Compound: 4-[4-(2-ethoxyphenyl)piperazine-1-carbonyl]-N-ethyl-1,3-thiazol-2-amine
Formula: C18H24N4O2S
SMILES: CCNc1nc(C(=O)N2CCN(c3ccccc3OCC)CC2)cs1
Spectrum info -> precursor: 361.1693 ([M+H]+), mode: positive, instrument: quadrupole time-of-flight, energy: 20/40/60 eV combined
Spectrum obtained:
83.9907: 6% C3H2NS+
120.0447: 4% C7H6NO+
126.0101: 4%
127.0327: 13% C5H7N2S+
154.0434: 14% C6H8N3S+
155.0277: 100% C6H7N2OS+
164.1070: 4% C10H14NO+
173.0387: 4%
196.0542: 2% C8H10N3OS+
198.0699: 87% C8H12N3OS+
224.0855: 35% C10H14N3OS+
246.0699: 3%
259.0778: 2%
318.1274: 30% C16H20N3O2S+
343.1591: 2% C18H23N4OS+
361.1696: 97% C18H25N4O2S+
